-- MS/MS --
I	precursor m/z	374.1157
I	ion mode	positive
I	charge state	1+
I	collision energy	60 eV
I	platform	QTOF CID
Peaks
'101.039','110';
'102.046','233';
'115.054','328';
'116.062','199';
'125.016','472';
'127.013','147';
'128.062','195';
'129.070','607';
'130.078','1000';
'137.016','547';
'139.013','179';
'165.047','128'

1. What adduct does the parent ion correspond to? [M+H]+
2. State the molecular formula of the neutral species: C20H20ClNO4
3. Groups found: ester, amide, methoxy, benzene ring, aryl chloride
4. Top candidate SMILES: COC(=O)COc1cccc(NC(=O)C2(c3cccc(Cl)c3)CCC2)c1
